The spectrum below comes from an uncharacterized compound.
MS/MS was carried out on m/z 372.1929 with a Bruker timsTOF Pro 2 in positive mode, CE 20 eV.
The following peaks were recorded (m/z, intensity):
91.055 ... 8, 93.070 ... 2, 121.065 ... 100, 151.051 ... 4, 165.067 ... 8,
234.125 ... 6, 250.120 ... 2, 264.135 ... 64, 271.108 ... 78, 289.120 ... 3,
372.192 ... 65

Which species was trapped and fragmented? [M+H]+. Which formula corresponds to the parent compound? C20H25N3O4. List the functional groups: amide; methoxy; benzene ring; piperidine; pyrazole. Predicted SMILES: COc1ccccc1COC1CCN(C(=O)c2cc3n(n2)CCCO3)CC1.
